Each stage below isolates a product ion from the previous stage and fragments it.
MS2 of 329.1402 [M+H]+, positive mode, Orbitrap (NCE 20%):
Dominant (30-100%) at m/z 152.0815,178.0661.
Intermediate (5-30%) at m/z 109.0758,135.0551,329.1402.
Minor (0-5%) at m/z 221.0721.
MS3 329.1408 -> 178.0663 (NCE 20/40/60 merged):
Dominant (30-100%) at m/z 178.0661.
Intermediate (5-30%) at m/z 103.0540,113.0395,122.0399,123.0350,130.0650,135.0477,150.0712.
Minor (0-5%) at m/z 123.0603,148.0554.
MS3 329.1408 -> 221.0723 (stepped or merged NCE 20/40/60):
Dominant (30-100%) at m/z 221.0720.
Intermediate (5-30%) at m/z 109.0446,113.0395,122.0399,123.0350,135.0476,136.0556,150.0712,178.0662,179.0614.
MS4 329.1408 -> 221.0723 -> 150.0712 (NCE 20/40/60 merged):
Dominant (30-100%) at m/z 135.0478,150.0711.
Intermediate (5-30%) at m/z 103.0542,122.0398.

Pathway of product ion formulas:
C17H18FN4O2+ -(C7H9N3O)-> C10H9FNO+
C17H18FN4O2+ -(C6H8N2)-> C11H10FN2O2+ -(C2HNO2)-> C9H9FN+
Question: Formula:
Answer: C17H17FN4O2
Question: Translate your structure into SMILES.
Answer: C(=O)(Nc1ncccc1C)NC1CC(=O)N(c2cccc(F)c2)C1
